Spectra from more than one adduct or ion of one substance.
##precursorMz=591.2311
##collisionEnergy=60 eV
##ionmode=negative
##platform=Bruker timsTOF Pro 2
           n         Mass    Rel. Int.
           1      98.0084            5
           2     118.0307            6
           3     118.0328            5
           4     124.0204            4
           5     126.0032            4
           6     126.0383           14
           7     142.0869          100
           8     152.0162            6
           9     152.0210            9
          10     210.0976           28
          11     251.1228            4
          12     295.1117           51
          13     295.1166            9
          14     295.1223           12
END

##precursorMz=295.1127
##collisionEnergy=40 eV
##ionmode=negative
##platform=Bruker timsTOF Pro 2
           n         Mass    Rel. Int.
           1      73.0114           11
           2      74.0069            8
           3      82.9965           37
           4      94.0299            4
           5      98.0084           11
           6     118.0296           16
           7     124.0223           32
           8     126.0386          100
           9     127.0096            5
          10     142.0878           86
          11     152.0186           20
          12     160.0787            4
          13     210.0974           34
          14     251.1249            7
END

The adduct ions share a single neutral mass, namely 296.1192 from 591.2311 as [2M-H]-; 296.1200 from 295.1127 as [M-H]-.
{"formula": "C14H20N2O3S", "fragments": "from the [M-H]- precursor, 210.0974 C11H16NOS-; 142.0878 C7H12NO2-; 126.0386 C6H8NS-; 124.0223 C6H6NS-; 82.9965 C4H3S-", "smiles": "Cc1nc(CCC(=O)N2CCC(CC(=O)O)CC2)cs1"}
